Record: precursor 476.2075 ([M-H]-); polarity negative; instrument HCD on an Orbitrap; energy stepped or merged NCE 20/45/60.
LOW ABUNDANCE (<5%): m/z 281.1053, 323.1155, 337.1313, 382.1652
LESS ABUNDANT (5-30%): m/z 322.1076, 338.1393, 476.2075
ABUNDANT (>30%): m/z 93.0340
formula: C28H31NO6
smiles: COc1ccc(C2C(C(=O)OCCOc3ccccc3)=C(C)NC3=C2C(=O)CC(C)(C)C3)cc1O
